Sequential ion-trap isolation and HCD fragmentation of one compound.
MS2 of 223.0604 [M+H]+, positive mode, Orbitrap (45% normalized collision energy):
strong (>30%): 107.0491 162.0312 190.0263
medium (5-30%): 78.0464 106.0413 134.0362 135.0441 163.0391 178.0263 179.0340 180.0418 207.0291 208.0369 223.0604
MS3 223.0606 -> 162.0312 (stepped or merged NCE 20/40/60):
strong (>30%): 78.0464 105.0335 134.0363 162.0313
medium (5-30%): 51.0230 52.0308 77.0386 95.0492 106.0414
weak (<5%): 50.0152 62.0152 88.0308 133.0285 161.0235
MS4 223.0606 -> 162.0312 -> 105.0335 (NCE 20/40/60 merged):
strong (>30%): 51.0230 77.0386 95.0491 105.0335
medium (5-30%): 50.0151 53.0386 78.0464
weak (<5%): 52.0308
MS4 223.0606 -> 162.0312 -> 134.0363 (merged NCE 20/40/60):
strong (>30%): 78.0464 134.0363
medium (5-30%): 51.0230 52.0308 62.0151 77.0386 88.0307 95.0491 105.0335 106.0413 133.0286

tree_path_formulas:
C11H11O5+ -(C2H5O2)-> C9H6O3+ -(CO)-> C8H6O2+
Formula: C11H10O5
Class: Phenylpropanoids and polyketides > Coumarins and derivatives > Hydroxycoumarins
Name: Isofraxidin
Smiles: COc1cc2ccc(=O)oc2c(OC)c1O
Reported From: Eleutherococcus senticosus, Artemisia minor, Artemisia annua, among others
